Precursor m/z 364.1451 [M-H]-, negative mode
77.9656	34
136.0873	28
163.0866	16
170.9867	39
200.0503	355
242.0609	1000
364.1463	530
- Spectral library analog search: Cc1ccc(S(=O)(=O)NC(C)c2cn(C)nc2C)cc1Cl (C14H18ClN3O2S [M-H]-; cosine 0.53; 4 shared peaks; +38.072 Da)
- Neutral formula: C16H23N5O3S
- Best-matching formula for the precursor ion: C16H22N5O3S-
- Main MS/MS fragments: 242.0609 C9H12N3O3S-, 170.9867 C5H3N2O3S-, 77.9656 NO2S-
- Structural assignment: CC(C)C(NS(=O)(=O)c1c[nH]c(C(=O)N2CCCC2)c1)c1ncc[nH]1
- Instrument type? Bruker timsTOF Pro 2
- Energy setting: 20 eV
- CCS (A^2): 185.2
